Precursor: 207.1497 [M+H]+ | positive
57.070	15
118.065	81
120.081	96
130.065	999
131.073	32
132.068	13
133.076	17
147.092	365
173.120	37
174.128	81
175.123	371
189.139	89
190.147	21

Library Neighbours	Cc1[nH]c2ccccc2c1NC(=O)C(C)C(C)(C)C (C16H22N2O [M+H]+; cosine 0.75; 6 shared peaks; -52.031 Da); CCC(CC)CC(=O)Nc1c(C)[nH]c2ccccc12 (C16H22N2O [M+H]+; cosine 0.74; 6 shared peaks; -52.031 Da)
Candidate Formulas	C12H18N2O (+2.5 ppm), C9H19FN2O2 (-3.1 ppm)
Formula	C12H18N2O
Neutral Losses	H2O (water) to 189.139
Class	Benzenoids > Benzene and substituted derivatives > Toluenes
Groups	benzene ring
Smiles	CCCCc1ccc(N=CNO)c(C)c1
Instrument	Orbitrap ID-X
Collision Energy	45% (normalized)
